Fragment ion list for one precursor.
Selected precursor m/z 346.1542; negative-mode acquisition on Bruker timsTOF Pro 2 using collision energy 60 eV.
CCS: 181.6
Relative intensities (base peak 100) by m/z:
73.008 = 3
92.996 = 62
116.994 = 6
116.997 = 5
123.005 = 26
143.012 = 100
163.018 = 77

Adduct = [M-H]-
Neutral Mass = 347.1621
Precursor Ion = C16H20F4N3O-
Fragments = 163.018 C7H3F4-; 143.012 C7H2F3-; 123.005 C7HF2-
Formula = C16H21F4N3O
Smiles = CN1CCN(C(C)CNC(=O)c2ccc(F)c(C(F)(F)F)c2)CC1
Name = 4-fluoro-N-[2-(4-methylpiperazin-1-yl)propyl]-3-(trifluoromethyl)benzamide
